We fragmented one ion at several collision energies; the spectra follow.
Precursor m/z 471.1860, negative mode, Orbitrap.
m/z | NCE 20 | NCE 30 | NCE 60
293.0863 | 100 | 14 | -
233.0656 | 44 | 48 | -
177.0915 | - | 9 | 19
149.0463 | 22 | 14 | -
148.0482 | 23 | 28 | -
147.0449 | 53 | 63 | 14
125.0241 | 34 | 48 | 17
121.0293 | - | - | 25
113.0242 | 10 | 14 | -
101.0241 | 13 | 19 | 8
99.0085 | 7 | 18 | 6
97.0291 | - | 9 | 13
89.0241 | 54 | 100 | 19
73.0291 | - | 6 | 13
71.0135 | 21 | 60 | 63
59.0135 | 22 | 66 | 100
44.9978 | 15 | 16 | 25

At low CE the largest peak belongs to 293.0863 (C11H17O9-); by high CE, 59.0135 (C2H3O2-) is largest.
Ion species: [M-H]-. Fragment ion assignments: 293.0863 C11H17O9-, 233.0656 C9H13O7-, 177.0915 C11H13O2-, 147.0449 C9H7O2-, 125.0241 C6H5O3-, 121.0293 C7H5O2-, 113.0242 C5H5O3-, 101.0241 C4H5O3-. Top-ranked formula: C22H32O11. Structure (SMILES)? CC(C)=CCc1cc(OC2OC(COC3OCC(O)(CO)C3O)C(O)C(O)C2O)ccc1O.
